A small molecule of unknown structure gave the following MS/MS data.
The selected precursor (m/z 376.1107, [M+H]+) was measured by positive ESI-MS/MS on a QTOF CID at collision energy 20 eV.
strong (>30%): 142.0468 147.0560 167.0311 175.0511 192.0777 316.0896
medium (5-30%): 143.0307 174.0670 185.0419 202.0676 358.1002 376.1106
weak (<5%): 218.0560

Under [M+H]+, neutral M equals 376.1107 - 1.0073 = 375.1034 Da.
Q: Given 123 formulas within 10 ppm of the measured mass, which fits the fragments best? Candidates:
C18H15F2N3O4 +1.0 ppm, 100%
C13H13N9O5 -1.4 ppm, 100%
C15H16F3N3O5 -2.1 ppm, 100%
C12H17N5O9 +2.1 ppm, 100%
In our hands C18H15F2N3O4 and C13H13N9O5 covered the product ions equally; we went with C18H15F2N3O4 (+1.0 ppm, RDBE 12).
Going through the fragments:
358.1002 C18H14F2N3O3+, loss of water (H2O)
316.0896 C16H12F2N3O2+, loss of acetic acid (C2H4O2)
202.0676 C9H10F2NO2+, loss of C9H6N2O2
185.0419 C9H7F2O2+, loss of C9H9N3O2
167.0311 C9H5F2O+, loss of C9H11N3O3
142.0468 C7H6F2N+, loss of C11H10N2O4
Solution: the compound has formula C18H15F2N3O4 and SMILES c1(F)cc(F)ccc1C(CC(=O)O)NC(=O)Cn1c(=O)[nH]c2ccccc21.
